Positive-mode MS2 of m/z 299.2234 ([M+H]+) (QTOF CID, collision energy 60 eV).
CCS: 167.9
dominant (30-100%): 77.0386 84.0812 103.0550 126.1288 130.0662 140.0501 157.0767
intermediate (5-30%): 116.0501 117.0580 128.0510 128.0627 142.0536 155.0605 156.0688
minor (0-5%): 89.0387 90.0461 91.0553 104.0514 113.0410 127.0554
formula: C18H26N4
fragments: 157.0767 C10H9N2+, 140.0501 C10H6N+, 126.1288 C8H16N+, 84.0812 C5H10N+, 77.0386 C6H5+
smiles: c1(-c2ccccc2)n[nH]cc1CNC1CCN(C(C)C)CC1
